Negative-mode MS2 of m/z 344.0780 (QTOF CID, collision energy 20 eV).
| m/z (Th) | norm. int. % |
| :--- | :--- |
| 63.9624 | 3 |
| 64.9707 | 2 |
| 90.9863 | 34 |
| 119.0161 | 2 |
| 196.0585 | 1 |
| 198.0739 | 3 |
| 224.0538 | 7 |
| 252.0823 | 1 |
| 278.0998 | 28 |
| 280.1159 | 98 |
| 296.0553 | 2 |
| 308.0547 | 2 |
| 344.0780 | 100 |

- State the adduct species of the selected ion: [M-H]-
- Molecular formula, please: C15H17F2NO4S
- What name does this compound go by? N-[(1R,2S)-2-[4-(difluoromethoxy)phenyl]cyclopropyl]-1,1-dioxo-1lambda6-thiolane-3-carboxamide
- Molecular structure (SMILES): O=C(NC1CC1c1ccc(OC(F)F)cc1)C1CCS(=O)(=O)C1
